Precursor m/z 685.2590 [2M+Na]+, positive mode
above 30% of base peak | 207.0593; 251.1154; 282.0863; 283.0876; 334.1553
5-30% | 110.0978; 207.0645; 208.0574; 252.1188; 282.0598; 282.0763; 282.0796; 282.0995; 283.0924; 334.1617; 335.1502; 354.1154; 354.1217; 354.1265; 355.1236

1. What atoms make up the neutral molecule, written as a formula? C17H21N3O2S
2. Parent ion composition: C34H42N6NaO4S2+
3. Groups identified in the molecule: amide; thioether; benzene ring; imidazole
4. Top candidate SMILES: CC(Sc1ncc(-c2ccccc2)n1CC1CCCO1)C(N)=O
5. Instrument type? Bruker timsTOF Pro 2
6. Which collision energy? 60 eV
7. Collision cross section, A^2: 269.0
